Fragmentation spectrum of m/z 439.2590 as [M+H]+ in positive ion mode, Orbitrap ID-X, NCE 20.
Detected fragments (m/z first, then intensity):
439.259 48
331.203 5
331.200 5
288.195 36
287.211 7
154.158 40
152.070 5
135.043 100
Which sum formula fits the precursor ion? C26H35N2O4+. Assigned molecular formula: C26H34N2O4. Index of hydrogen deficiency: 11. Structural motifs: amide, methoxy, benzene ring. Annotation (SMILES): N(CC1(C)CC(NC(=O)c2ccc(OC)cc2)CC(C)(C)C1)C(=O)c1ccc(OC)cc1.
